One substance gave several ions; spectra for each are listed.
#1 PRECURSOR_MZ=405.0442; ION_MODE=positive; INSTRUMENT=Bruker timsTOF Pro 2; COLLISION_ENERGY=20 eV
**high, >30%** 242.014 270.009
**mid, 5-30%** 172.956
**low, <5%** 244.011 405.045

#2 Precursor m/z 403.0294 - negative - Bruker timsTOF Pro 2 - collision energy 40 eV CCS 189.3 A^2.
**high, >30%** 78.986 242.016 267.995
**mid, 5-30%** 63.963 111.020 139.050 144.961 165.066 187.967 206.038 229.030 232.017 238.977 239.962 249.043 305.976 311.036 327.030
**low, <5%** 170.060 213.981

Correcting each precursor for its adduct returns 404.0369 from 405.0442 as [M+H]+; 404.0367 from 403.0294 as [M-H]-.
Neutral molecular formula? C16H18Cl2N2O4S
Assign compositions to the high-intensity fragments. from the [M-H]- precursor, 267.995 C12H8Cl2NO2-; 242.016 C11H10Cl2NO-; 239.962 C10H4Cl2NO2-; 206.038 C11H9ClNO-; 78.986 CH3O2S-
What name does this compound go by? 1-(3,4-dichlorobenzoyl)-N-(1,1-dioxo-1lambda6-thiolan-3-yl)pyrrolidine-2-carboxamide
Tentative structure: O=C(NC1CCS(=O)(=O)C1)C1CCCN1C(=O)c1ccc(Cl)c(Cl)c1
